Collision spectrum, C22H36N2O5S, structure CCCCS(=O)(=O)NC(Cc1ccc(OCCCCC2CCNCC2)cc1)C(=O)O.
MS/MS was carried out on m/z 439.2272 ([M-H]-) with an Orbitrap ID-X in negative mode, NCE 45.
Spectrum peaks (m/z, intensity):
[63.9619 <94> [O2S-] 64.9697 <7> [HO2S-] 72.0086 <6> [C2H2NO2-] 79.9806 <8> [H2NO2S-] 119.0496 <12> [C8H7O-] 121.0323 <100> [C4H9O2S-] 136.0431 <23> [C4H10NO2S-] 154.1234 <2> [C9H16NO-] 302.1749 <12> [C18H24NO3-] 319.2014 <54> [C18H27N2O3-]]
